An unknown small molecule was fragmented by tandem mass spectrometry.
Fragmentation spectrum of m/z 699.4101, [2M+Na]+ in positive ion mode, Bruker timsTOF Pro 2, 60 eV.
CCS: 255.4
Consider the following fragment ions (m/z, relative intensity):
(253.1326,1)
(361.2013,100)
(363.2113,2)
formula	C20H26N4O
smiles	C1CCC2(CC2CNC(=O)NC(C)c2cnn(C)c2)c2ccccc21
